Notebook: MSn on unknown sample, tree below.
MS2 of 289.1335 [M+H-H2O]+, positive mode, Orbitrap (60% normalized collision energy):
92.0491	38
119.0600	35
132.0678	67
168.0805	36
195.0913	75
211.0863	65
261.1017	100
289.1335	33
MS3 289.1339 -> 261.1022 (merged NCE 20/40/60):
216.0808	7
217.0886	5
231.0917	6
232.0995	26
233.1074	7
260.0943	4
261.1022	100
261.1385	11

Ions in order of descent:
C19H17N2O+ -(C2H4)-> C17H13N2O+
Formula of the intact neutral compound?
C19H18N2O2
Give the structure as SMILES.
Nc1ccccc1NC1=C2C(=O)c3ccccc3OC2CCC1
